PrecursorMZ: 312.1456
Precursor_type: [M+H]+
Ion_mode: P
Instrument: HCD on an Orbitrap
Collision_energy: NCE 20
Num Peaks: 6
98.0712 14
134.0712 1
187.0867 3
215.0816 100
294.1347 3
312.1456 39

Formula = C16H17N5O2
Smiles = Cn1cc(NC(=O)CCCc2nc(=O)c3ccccc3[nH]2)cn1
